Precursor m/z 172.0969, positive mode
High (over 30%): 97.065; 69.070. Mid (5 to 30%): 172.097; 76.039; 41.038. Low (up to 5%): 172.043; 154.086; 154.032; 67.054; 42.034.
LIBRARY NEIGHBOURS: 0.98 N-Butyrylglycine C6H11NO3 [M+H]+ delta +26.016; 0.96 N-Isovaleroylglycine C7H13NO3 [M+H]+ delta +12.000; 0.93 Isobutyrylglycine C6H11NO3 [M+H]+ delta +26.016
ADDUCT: [M+H]+
CANDIDATE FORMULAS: C8H13NO3 (+0.5 ppm)
FORMULA: C8H13NO3
GROUPS: carboxylic acid, amide
NAME: 2-(cyclopentylformamido)acetic acid
SMILES: O=C(O)CNC(=O)C1CCCC1
INSTRUMENT: Orbitrap ID-X, MSn scans merged into one pseudo-MS2
COLLISION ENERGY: stepped or merged NCE 15/20/40/60
